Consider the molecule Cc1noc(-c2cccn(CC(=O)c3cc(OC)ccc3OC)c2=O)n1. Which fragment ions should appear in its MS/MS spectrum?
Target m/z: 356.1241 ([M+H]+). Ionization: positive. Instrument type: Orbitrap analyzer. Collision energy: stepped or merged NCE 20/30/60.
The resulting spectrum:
# mz|INTENSITY
356.123|100
218.056|25
190.061|9
179.070|20
178.061|9
175.075|34
165.055|5
164.047|32
151.075|59
145.065|7
139.075|8
135.044|10
123.080|8
121.065|42
91.054|18
69.045|13
